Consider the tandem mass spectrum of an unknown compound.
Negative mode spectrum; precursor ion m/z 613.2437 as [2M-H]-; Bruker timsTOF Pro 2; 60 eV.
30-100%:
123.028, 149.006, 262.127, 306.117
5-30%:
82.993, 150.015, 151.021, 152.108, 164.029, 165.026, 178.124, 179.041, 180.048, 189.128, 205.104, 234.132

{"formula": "C16H21NO3S", "smiles": "O=C(O)CN(C(=O)C1CC1c1ccsc1)C1CCCCC1"}
